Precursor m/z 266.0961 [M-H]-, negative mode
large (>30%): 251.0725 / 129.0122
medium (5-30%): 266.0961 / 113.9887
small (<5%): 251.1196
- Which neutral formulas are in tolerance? C7H18ClN7S (+0.3 ppm), C10H19FNO4P (-0.7 ppm), C12H17N3O2S (-2.9 ppm), C13H18NO3P (+3.5 ppm), C12H14F5N (-4.7 ppm); 9 CHNOPSFCl formulas within 5 ppm
- What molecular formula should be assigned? C12H17N3O2S
- Ion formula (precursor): C12H16N3O2S-
- Peak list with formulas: 251.0725 C11H13N3O2S-, 129.0122 C4H5N2OS-, 113.9887 C3H2N2OS-
- Candidate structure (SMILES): COc1cnc(NC(=O)NCC2CC=CCC2)s1
- Instrument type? Orbitrap ID-X
- Which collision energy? 15% (normalized)
